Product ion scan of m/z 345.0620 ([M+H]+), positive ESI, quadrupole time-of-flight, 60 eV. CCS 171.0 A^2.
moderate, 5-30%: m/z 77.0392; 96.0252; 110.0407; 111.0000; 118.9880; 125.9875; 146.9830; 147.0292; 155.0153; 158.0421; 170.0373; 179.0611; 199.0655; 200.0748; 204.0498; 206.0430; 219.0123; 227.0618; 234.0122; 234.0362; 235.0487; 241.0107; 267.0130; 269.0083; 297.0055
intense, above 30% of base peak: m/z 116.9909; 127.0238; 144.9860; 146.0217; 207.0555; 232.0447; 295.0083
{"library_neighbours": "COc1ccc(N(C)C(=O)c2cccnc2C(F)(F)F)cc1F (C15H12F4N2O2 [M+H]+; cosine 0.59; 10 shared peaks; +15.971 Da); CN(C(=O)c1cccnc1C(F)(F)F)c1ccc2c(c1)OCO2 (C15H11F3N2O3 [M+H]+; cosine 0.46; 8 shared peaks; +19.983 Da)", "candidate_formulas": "C18H8N4O4 (+0.5 ppm), C15H17FO4S2 (-1.5 ppm), C15H12ClF3N2O2 (+2.3 ppm), C13H14FN2O6P (-7.6 ppm), C14H18ClN2O2PS (+9.3 ppm); 121 CHNOPSFCl formulas within 10 ppm", "formula": "C15H12ClF3N2O2", "precursor_ion": "C15H13ClF3N2O2+", "fragments": "295.0083 C13H6ClF2N2O2+, 207.0555 C13H7N2O+, 147.0292 C6H4F3N+, 146.0217 C6H3F3N+", "rdbe": "9", "groups": "amide; methoxy; benzene ring; pyridine; trifluoromethyl; aryl chloride", "smiles": "COc1ccc(N(C)C(=O)c2cccnc2C(F)(F)F)cc1Cl"}
